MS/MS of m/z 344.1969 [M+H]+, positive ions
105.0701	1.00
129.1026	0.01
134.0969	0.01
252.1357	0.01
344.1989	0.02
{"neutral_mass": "343.1896", "candidate_formulas": "C19H25N3O3 (+0.1 ppm), C12H25N9OS (-1.9 ppm), C12H22FN9O2 (+4.6 ppm); 19 CHNOPSFCl formulas within 5 ppm", "formula": "C19H25N3O3", "fragments": "105.0701 C8H9+", "name": "3,3-dimethyl-4-{1-[(4-methylphenyl)methyl]-5-oxopyrrolidine-3-carbonyl}piperazin-2-one", "smiles": "Cc1ccc(CN2CC(C(=O)N3CCNC(=O)C3(C)C)CC2=O)cc1", "instrument": "Orbitrap ID-X", "collision_energy": "NCE 20%"}
